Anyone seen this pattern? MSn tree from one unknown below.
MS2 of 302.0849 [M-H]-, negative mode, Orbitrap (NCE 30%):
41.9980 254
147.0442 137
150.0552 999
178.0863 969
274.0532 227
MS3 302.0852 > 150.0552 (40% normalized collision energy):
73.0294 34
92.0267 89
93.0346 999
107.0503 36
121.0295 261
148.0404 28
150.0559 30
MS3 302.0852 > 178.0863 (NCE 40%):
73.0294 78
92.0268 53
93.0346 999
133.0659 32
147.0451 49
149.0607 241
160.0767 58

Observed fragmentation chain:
C16H16NO3S- -(C8H8OS)-> C8H8NO2-
C16H16NO3S- -(C6H4OS)-> C10H12NO2-
Write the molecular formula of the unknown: C16H17NO3S. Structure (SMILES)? N(CC1(O)CCOc2ccccc21)C(=O)Cc1cccs1.
